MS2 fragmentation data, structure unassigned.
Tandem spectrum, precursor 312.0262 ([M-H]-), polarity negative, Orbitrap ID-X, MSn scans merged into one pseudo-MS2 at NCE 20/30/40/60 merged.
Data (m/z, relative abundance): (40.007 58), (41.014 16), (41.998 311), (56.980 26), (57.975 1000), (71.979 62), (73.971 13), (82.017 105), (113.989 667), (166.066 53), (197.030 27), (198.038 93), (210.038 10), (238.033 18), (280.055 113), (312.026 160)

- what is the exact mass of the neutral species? 313.0344
- What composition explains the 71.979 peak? CN2S-
- Formula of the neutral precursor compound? C15H11N3OS2
- What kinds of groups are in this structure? aniline nitrogen; benzene ring
- SMILES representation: S=c1[nH]nc(CN2c3ccccc3Sc3ccccc32)o1
